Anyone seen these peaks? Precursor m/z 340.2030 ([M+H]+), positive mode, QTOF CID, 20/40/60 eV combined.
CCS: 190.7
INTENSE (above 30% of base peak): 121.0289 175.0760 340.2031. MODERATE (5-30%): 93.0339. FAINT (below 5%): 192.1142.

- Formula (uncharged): C20H25N3O2
- What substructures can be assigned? amide; benzene ring; piperidine; pyrazole
- Compound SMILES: Cc1cc(C2CCCN(C(=O)c3ccc(OCC4CC4)cc3)C2)n[nH]1
